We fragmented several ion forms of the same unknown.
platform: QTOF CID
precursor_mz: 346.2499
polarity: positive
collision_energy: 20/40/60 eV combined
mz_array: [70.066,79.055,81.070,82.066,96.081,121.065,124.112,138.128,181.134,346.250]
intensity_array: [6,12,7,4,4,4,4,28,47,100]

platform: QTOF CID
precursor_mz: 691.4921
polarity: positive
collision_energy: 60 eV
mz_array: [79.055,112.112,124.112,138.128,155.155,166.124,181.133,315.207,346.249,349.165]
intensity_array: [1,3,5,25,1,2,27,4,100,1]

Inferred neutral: 345.2426 from 346.2499 as [M+H]+; 345.2424 from 691.4921 as [2M+H]+
Chemical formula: C20H31N3O2. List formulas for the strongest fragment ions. from the [2M+H]+ precursor, 346.249 C20H32N3O2+; 315.207 C19H27N2O2+; 181.133 C10H17N2O+; 138.128 C9H16N+; 124.112 C8H14N+. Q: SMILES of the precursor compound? COc1ccc(CCCNC(=O)NC2CC3CCCC(C2)N3C)cc1.
